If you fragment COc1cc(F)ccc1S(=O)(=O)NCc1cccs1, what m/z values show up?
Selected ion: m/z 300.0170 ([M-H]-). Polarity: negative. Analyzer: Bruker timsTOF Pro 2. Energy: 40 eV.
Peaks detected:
77.964:0.12 NO2S-
82.996:1.00 C4H3S-
95.032:0.42 C6H4F-
111.025:0.08 C6H4FO-
Ion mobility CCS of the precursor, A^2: 161.6
